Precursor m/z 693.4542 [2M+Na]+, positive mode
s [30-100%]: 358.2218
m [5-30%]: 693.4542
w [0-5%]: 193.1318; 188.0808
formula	C17H29N5O2
fragments	358.2218 C17H29N5NaO2+
rdbe	6
smiles	CC(C)(C)n1cc(NC(=O)N2CCC(CN3CCOCC3)C2)cn1
instrument	Bruker timsTOF Pro 2
collision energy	20/40/60 eV combined
ccs	280.2
